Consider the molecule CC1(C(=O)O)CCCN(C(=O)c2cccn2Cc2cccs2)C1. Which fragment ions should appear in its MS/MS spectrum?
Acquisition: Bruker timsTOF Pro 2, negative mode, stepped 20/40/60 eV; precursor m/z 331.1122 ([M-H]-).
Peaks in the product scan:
Strong (above 30% of base peak)	194.101; 287.121; 331.111
Medium (5-30%)	162.039; 205.044
Weak (below 5%)	191.122
